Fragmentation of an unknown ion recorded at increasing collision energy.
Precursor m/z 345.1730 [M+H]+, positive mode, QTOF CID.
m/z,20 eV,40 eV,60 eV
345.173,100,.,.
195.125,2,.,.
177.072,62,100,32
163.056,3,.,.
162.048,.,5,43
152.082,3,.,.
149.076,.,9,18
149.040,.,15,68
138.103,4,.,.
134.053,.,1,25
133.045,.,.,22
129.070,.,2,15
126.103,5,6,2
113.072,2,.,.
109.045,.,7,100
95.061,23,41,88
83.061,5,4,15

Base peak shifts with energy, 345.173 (C18H22FN4O2+) first, then 109.045 (C7H6F+) at the top of the ramp.
{"fragments": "177.072 C11H10FO+; 149.076 C10H10F+; 149.040 C9H6FO+; 134.053 C9H7F+; 133.045 C9H6F+; 129.070 C10H9+; 109.045 C7H6F+; 83.061 C4H7N2+", "formula": "C18H21FN4O2", "smiles": "Cn1cc(CN(C)C(=O)NC(C)c2oc3ccc(F)cc3c2C)cn1"}
